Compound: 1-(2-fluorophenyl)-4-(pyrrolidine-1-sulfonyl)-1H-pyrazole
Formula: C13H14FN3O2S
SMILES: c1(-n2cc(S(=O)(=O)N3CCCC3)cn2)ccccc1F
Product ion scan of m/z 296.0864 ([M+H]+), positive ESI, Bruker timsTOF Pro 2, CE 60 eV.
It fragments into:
mass_to_charge = [95.030, 122.041, 133.045, 107.030, 83.030, 75.024, 123.036, 134.045, 102.035, 74.016, 113.039, 70.066]
abundance = [100, 84, 60, 43, 30, 14, 12, 12, 11, 9, 9, 6]
